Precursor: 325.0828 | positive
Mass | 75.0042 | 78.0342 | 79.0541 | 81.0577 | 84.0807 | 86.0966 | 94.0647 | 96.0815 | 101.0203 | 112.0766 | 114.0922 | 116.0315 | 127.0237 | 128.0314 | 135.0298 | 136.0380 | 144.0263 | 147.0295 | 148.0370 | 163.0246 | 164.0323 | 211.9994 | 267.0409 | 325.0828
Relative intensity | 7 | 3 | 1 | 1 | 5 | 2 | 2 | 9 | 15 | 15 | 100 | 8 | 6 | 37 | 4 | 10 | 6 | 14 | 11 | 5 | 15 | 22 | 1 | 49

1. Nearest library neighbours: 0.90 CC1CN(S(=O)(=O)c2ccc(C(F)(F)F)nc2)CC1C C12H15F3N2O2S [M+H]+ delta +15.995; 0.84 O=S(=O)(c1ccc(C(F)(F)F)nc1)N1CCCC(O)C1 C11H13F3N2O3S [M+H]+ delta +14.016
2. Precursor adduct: [M+H]+
3. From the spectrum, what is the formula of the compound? C12H15F3N2O3S
4. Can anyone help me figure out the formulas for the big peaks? 211.9994 C6H5F3NO2S+, 148.0370 C6H5F3N+, 114.0922 C6H12NO+, 112.0766 C6H10NO+, 96.0815 C6H10N+
5. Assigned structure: CC1CN(S(=O)(=O)c2ccc(C(F)(F)F)nc2)C(C)CO1
6. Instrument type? Bruker timsTOF Pro 2
7. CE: 20/40/60 eV combined
8. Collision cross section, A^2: 166.3
